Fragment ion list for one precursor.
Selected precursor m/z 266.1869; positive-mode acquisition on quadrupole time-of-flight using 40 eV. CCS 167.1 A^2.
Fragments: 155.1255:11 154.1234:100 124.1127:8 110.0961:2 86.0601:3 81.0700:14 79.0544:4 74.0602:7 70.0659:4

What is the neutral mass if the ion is [M+H]+? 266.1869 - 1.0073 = 265.1796 Da.
For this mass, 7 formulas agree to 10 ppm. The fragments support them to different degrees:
C7H23N9S -0.3 ppm, 19%
C14H23N3O2 +2.2 ppm, 93%
C7H20FN9O +8.1 ppm, 19%
Annotation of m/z 154.1234 as C9H16NO+ requires C14H23N3O2; C7H23N9S cannot supply it.
Highest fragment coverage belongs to C14H23N3O2, which deviates by +2.2 ppm and has RDBE 5.
Top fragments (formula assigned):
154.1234 C9H16NO+, loss of C5H8N2O
124.1127 C8H14N+, loss of C6H10N2O2
81.0700 C6H9+, loss of C8H15N3O2
79.0544 C6H7+, loss of C8H17N3O2
74.0602 C3H8NO+, loss of C11H16N2O
Each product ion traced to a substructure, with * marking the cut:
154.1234 *CN1CCOC2(CCCC2)C1
81.0700 *CC1(*)CCCC1
79.0544 *CC1(*)CCCC1
The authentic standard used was 9-{[5-(propan-2-yl)-1,3,4-oxadiazol-2-yl]methyl}-6-oxa-9-azaspiro[4.5]decane, C14H23N3O2, SMILES CC(C)c1nnc(CN2CCOC3(CCCC3)C2)o1.
